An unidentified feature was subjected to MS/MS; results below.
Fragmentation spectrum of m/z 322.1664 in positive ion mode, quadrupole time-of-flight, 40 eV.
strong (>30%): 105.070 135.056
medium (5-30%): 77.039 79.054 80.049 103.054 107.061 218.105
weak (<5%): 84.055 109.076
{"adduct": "[M+H]+", "formula": "C18H19N5O", "smiles": "CC(c1ccccc1)n1cc(NC(=O)c2c[nH]nc2C2CC2)cn1"}
